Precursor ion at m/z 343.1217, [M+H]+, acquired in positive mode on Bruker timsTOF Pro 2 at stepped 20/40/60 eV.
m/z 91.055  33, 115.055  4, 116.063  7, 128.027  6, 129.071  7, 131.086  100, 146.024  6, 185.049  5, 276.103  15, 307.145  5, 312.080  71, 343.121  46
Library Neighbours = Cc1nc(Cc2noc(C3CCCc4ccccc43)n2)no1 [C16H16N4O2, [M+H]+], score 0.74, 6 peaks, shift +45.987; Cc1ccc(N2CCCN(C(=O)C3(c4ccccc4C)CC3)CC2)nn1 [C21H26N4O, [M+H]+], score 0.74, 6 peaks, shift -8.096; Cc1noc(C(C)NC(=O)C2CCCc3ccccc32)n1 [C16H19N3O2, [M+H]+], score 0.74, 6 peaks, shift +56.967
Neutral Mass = 342.1135
Candidate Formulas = C9H22N6O4S2 (+0.1 ppm), C19H19ClN2O2 (+2.7 ppm), C8H18F4N4O6 (-5.3 ppm); 77 CHNOPSFCl formulas within 10 ppm
Formula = C19H19ClN2O2
Fragments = 312.080 C18H15ClNO2+; 131.086 C10H11+; 91.055 C7H7+
Smiles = CNC(=O)c1ccc(Cl)c(NC(=O)C2CCCc3ccccc32)c1
